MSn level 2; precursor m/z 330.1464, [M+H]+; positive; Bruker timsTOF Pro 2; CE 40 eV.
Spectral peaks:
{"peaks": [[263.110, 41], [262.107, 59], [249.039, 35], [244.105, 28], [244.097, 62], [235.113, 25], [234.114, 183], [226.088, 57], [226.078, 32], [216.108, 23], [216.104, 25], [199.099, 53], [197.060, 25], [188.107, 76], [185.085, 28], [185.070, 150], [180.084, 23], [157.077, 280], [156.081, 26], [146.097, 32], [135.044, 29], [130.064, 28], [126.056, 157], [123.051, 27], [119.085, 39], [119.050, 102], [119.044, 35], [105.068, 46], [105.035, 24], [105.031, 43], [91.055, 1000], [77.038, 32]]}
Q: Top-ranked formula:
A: C17H19N3O4
Q: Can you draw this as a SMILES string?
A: O=C(c1ccc(Cn2cccn2)cc1)N1CCC(O)(C(=O)O)CC1
